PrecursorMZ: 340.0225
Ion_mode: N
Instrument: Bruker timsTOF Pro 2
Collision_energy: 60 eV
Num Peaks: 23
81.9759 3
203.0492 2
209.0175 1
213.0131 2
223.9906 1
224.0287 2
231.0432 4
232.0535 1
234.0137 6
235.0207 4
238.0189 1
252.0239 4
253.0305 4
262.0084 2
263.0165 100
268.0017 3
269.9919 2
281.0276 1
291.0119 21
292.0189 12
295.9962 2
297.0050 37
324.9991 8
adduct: [M-H]-
neutral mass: 341.0293
formula: C16H11N3O2S2
fragments: 324.9991 C15H7N3O2S2-
neutral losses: CH3 (a methyl radical) to 324.9991
smiles: c1(-c2ccc(OC)cc2)cc2nc(-c3cncs3)[nH]c(=O)c2s1
